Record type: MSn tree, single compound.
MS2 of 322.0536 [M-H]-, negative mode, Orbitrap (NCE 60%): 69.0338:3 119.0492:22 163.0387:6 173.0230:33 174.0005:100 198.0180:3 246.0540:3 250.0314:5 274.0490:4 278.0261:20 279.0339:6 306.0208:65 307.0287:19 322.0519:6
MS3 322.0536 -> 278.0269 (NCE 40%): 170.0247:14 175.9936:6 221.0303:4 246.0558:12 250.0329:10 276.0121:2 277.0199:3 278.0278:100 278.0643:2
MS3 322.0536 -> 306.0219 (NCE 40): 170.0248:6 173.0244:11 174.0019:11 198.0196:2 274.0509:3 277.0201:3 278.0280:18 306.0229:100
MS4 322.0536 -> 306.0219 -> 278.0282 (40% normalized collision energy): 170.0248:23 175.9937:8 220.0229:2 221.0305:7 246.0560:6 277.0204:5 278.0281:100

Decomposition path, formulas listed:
C18H12NO3S- -(C2H4O)-> C16H8NO2S-
C18H12NO3S- -(CH4)-> C17H8NO3S- -(CO)-> C16H8NO2S-
{"formula": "C18H13NO3S", "smiles": "CCc1cc2c(=O)c(-c3nc4ccccc4s3)coc2cc1O"}
